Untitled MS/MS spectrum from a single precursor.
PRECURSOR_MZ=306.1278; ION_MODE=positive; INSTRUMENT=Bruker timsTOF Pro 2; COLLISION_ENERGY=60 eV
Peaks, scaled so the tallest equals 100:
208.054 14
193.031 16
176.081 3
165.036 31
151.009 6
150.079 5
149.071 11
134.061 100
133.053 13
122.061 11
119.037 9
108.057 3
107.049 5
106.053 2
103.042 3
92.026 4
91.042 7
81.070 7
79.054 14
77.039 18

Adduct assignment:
[M+H]+
Molecular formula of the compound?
C15H19N3O2S
Name:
5-(4-methoxyphenyl)-3-{[(oxan-2-yl)methyl]sulfanyl}-1H-1,2,4-triazole
Proposed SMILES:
COc1ccc(-c2nc(SCC3CCCCO3)n[nH]2)cc1
